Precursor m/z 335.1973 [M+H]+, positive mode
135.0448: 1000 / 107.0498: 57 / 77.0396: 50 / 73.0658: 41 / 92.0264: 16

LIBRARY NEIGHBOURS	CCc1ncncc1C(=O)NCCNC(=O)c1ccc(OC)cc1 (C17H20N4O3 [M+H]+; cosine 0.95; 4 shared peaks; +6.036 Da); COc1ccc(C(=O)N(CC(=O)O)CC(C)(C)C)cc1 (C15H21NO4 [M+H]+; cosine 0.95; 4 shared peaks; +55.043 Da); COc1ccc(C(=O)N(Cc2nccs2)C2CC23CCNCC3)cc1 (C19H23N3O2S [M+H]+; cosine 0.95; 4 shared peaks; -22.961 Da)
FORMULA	C18H26N2O4
SMILES	COc1ccc(C(=O)N2CCCN(C(=O)C(C)(C)OC)CC2)cc1
NAME	2-methoxy-1-[4-(4-methoxybenzoyl)-1,4-diazepan-1-yl]-2-methylpropan-1-one
INSTRUMENT	Bruker timsTOF Pro 2
COLLISION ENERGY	40 eV
CCS	176.3
